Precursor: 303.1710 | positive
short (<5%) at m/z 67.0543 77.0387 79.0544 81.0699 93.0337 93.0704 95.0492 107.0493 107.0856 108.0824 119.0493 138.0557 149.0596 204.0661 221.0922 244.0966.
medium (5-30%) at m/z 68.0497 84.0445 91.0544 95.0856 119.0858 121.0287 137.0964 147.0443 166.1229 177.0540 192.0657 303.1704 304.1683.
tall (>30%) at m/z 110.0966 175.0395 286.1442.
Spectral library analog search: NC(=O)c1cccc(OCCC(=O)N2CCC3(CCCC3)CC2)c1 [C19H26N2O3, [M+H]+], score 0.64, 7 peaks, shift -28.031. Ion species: [M+H]+. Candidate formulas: C12H25F3N2OS (-0.8 ppm), C14H23FN2O4 (-1.5 ppm), C17H22N2O3 (+2.3 ppm), C11H23N6O2P (+5.7 ppm), C14H26N2O3S (-8.9 ppm); 21 CHNOPSFCl formulas within 10 ppm. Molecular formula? C17H22N2O3. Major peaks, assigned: 286.1442 C17H20NO3+, 192.0657 C10H10NO3+, 175.0395 C10H7O3+, 166.1229 C10H16NO+, 110.0966 C7H12N+, 91.0544 C7H7+, 84.0445 C4H6NO+, 68.0497 C4H6N+. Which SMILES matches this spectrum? CC1(C)C2CN(C(=O)CCOc3cccc(C(N)=O)c3)CC21. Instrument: Bruker timsTOF Pro 2. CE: stepped 20/40/60 eV. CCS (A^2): 165.4.
